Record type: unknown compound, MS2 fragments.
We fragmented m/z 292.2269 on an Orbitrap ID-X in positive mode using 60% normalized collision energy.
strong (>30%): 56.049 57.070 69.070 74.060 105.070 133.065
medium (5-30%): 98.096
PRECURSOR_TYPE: [M+H]+. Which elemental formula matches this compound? C18H29NO2. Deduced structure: CC(C)(C)c1ccc(OCC(O)CNC2CCCC2)cc1. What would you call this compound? 1-(4-tert-butylphenoxy)-3-(cyclopentylamino)propan-2-ol.
